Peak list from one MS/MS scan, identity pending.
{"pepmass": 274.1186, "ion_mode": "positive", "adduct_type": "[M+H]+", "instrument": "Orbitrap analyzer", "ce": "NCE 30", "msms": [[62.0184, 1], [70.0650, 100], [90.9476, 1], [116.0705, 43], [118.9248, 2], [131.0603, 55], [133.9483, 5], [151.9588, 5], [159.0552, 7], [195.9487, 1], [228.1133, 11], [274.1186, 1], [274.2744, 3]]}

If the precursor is [M+H]+, then M = 274.1186 - 1.0073 = 273.1113 Da.
The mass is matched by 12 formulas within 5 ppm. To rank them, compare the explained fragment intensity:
C14H15N3O3 -0.1 ppm, 94%
C7H21ClN5O2P -3.0 ppm, 90%
C8H16N7O2P +3.7 ppm, 89%
Record: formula C14H15N3O3; mass accuracy -0.1 ppm; RDBE 9; chosen by fragment support.
Identify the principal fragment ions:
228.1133 C13H14N3O+, loss of formic acid (or H2O + CO) (CH2O2)
159.0552 C9H7N2O+, loss of C5H9NO2
131.0603 C8H7N2+, loss of C6H9NO3
116.0705 C5H10NO2+, loss of C9H6N2O
70.0650 C4H8N+, loss of C10H8N2O3; pyrrolinium (proline/pyrrolidine immonium)
Likely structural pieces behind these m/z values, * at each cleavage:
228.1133 *C1CCCN1C(=O)Cc1[nH]nc2ccccc12
159.0552 *C(=O)Cc1[nH]nc2ccccc12
131.0603 *Cc1[nH]nc2ccccc12
116.0705 *N1CCCC1C(=O)O
Confirmed: O=C(O)C1CCCN1C(=O)Cc1[nH]nc2ccccc12 (C14H15N3O3).
